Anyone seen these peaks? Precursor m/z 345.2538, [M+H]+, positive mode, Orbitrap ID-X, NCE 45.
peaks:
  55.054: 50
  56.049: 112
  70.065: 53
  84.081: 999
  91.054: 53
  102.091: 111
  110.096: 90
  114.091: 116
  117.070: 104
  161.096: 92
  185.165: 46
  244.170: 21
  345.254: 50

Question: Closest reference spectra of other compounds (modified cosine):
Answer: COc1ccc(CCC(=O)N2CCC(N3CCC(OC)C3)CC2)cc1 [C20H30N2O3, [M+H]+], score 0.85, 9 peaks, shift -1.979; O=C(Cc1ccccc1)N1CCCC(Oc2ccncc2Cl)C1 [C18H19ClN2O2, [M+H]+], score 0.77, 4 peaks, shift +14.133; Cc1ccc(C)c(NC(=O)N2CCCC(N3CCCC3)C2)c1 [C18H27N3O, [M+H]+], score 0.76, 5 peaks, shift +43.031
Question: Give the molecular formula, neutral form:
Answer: C21H32N2O2
Question: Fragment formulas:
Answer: 161.096 C11H13O+, 117.070 C9H9+, 114.091 C6H12NO+, 110.096 C7H12N+, 102.091 C5H12NO+, 91.054 C7H7+, 84.081 C5H10N+, 56.049 C3H6N+
Question: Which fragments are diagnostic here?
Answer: 91.054 = benzyl/tropylium; 84.081 = tetrahydropyridinium (piperidine type); 70.065 = pyrrolinium (proline/pyrrolidine immonium)
Question: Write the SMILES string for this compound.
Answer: COC1CCN(C2CCN(C(=O)CCCCc3ccccc3)CC2)C1
